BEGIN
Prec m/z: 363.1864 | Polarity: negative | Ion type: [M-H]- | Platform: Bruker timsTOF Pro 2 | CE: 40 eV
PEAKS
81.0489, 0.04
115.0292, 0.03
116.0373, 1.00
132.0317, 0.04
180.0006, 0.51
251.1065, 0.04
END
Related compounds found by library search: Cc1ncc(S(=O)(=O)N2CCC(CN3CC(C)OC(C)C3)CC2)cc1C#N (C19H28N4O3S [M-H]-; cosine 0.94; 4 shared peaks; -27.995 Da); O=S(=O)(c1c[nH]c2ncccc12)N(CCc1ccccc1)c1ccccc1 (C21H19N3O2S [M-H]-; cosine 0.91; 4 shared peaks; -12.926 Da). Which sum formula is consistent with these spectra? C18H28N4O2S. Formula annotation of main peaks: 116.0373 C7H4N2-. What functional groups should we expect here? tertiary amine, nitrile, sulfonamide, pyridine. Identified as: 5-cyano-N-(cyclohexylmethyl)-N-[2-(dimethylamino)ethyl]-6-methylpyridine-3-sulfonamide. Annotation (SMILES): Cc1ncc(S(=O)(=O)N(CCN(C)C)CC2CCCCC2)cc1C#N.
